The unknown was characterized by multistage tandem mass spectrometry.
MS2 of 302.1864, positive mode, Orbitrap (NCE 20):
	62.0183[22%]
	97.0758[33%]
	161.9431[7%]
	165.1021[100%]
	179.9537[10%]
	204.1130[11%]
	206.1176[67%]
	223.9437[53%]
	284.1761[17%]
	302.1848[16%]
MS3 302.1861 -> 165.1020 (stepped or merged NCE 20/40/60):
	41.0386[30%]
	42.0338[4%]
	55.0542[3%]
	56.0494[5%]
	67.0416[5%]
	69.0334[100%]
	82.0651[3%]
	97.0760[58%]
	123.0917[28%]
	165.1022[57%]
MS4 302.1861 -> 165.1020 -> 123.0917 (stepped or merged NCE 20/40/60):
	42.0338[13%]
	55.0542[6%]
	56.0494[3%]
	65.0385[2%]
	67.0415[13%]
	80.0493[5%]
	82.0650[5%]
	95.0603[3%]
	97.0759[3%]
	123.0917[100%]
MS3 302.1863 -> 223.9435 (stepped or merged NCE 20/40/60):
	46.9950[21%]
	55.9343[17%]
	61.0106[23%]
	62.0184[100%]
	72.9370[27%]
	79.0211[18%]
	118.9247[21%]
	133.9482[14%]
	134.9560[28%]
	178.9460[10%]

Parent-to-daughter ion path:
C17H24N3O2+ -(C8H11NO)-> C9H13N2O+ -(C2H2O)-> C7H11N2+
1. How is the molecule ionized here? [M+H]+
2. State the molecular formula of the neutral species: C17H23N3O2
3. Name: 3-(3,5-dimethyl-1H-pyrazol-1-yl)-N-(4-ethoxyphenyl)butanamide
4. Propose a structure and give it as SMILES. CCOc1ccc(NC(=O)CC(C)n2nc(C)cc2C)cc1
